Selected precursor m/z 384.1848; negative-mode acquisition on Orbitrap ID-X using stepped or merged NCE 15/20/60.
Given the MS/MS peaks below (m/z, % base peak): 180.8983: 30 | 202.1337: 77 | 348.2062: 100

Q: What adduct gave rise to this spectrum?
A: [M+Cl]-
Q: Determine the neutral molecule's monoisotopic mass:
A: 349.2154
Q: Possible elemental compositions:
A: C22H27N3O (0.0 ppm), C12H25F2N9O (+1.1 ppm), C14H31N5O3S (+1.8 ppm), C19H28FN3O2 (-3.3 ppm); 10 CHNOPSFCl formulas within 5 ppm
Q: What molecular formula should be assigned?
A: C22H27N3O
Q: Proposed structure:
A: CC(C)CC(NC(=O)CCCc1ccccc1)c1nc2ccccc2[nH]1
